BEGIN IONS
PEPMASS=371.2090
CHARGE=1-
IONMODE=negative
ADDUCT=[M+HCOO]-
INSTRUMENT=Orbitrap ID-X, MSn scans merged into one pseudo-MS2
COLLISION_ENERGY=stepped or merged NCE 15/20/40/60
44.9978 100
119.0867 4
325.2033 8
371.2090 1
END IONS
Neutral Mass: 326.2107
Formula: C19H26N4O
Fragments: 325.2033 C19H25N4O-; 119.0867 C9H11-
Smiles: CCc1cccc(CC(=O)NCC2CNCC2c2cncn2C)c1
